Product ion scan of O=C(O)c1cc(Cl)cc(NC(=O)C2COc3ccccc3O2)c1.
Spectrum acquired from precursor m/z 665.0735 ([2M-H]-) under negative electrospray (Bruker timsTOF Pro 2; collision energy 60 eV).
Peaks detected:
90.035 / 2
109.030 / 3
126.012 / 25
170.002 / 100
218.037 / 7
Collision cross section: 253.2
